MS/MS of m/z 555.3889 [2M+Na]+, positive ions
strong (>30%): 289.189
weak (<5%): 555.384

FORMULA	C15H26N2O2
FRAGMENTS	289.189 C15H26N2NaO2+
RDBE	4
INSTRUMENT	Bruker timsTOF Pro 2
COLLISION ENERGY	20 eV
CCS	257.1
